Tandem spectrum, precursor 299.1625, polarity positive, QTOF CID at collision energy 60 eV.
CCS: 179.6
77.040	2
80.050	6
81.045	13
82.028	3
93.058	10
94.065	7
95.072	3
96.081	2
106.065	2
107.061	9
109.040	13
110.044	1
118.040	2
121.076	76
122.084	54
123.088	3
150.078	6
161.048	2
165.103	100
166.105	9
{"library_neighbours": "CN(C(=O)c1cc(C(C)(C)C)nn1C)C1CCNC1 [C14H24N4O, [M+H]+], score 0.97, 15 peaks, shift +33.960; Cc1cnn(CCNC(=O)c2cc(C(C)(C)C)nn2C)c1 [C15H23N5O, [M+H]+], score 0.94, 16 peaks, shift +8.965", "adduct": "[M+H]+", "formula": "C15H18N6O", "smiles": "n1ccc2nccc(NC(=O)c3cc(C(C)(C)C)nn3C)n12", "name": "3-tert-butyl-1-methyl-N-{pyrazolo[1,5-a]pyrimidin-7-yl}-1H-pyrazole-5-carboxamide"}
